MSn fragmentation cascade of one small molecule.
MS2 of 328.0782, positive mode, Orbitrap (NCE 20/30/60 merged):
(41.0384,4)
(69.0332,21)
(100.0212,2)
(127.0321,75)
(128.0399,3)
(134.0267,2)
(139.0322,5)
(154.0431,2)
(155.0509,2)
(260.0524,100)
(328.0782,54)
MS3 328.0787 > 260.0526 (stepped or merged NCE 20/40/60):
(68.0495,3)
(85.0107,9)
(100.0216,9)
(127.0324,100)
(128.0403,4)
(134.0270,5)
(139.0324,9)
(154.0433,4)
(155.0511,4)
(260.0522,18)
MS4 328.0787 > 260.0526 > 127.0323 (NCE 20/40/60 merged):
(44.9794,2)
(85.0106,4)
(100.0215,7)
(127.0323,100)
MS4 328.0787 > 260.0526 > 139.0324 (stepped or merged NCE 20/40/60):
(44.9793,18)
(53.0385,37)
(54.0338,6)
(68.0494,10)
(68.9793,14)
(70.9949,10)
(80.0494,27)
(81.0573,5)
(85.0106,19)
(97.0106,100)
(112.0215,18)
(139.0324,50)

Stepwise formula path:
C13H18N3O3S2+ -(C4H4O)-> C9H14N3O2S2+ -(C4H7NO2S)-> C5H7N2S+
C13H18N3O3S2+ -(C4H4O)-> C9H14N3O2S2+ -(C3H7NO2S)-> C6H7N2S+
{"adduct": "[M+H]+", "formula": "C13H17N3O3S2", "smiles": "O=C(Nc1nc2c(s1)CN(S(=O)(=O)C1CC1)CC2)C1CC1"}
